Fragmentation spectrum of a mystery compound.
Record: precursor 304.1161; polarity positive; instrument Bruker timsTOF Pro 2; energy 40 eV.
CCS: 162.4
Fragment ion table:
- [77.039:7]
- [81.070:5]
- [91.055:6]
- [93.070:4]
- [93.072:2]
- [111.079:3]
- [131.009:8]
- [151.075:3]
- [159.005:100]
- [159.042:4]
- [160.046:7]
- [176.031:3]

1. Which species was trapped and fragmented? [M+H]+
2. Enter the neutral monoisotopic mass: 303.1082
3. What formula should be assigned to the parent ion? C14H17F3NO3+
4. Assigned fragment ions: 159.005 C7H2F3O+, 131.009 C6H2F3+, 77.039 C6H5+
5. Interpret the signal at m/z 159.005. C7H2F3O+
6. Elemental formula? C14H16F3NO3
7. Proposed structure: O=C(NCC1(CCO)CCOC1)c1cc(F)c(F)c(F)c1
